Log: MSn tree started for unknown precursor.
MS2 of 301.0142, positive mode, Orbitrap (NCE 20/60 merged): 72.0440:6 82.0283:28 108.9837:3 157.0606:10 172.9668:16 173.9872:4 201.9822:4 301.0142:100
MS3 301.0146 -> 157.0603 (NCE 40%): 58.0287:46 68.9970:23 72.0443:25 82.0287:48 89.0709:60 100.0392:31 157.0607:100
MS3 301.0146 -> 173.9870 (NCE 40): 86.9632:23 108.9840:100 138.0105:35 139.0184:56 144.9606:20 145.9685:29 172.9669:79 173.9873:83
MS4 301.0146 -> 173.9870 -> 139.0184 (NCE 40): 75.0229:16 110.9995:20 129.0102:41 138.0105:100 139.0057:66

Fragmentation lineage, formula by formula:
C12H11Cl2N2O3+ -(C6H2Cl2)-> C6H9N2O3+
{"adduct": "[M+H]+", "formula": "C12H10Cl2N2O3", "smiles": "c1(Oc2cc(=O)n(C)c(=O)n2C)ccc(Cl)c(Cl)c1"}
